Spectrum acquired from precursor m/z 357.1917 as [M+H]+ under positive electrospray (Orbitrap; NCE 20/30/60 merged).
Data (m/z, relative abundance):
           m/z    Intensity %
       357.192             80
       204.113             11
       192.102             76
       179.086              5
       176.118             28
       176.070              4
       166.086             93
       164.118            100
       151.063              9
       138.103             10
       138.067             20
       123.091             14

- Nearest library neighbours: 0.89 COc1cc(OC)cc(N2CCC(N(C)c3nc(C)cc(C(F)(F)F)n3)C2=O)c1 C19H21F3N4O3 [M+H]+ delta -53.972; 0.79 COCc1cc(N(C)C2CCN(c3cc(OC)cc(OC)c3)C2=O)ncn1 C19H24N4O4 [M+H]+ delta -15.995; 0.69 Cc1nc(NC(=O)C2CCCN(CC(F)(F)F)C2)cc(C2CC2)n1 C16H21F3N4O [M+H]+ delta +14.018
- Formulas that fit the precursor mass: C19H24N4O3 (-1.2 ppm), C18H32Cl2F2 (-1.4 ppm), C18H28O7 (+2.6 ppm), C13H30Cl2N6O (-3.9 ppm), C12H29FN6OS2 (+4.5 ppm); 26 CHNOPSFCl formulas within 5 ppm
- Which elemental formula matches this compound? C19H24N4O3
- Peak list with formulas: 204.113 C11H14N3O+; 192.102 C11H14NO2+; 176.118 C10H14N3+; 166.086 C9H12NO2+; 164.118 C9H14N3+; 151.063 C8H9NO2+; 138.103 C7H12N3+; 138.067 C8H10O2+
- Which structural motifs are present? lactam, methoxy, benzene ring, pyrimidine
- Resolved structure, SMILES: COc1cc(OC)cc(N2CCC(N(C)c3nc(C)cc(C)n3)C2=O)c1
